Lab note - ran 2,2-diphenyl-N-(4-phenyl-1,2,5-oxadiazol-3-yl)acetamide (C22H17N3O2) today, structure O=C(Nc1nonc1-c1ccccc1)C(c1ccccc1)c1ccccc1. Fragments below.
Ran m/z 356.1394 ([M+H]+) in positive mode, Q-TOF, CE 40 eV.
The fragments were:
#m/e  I  Ion
77.0389  8  C6H5+
120.0448  7
152.0626  9
165.0703  11  C13H9+
167.0862  100  C13H11+
